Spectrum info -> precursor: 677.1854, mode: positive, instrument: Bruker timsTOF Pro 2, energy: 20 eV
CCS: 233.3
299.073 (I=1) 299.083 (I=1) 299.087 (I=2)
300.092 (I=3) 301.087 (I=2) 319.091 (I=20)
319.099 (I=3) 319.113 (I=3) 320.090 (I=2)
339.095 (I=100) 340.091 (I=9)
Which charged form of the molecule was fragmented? [2M+H]+
MolecularFormula: C16H13F3N2O3
Q: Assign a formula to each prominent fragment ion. 339.095 C16H14F3N2O3+
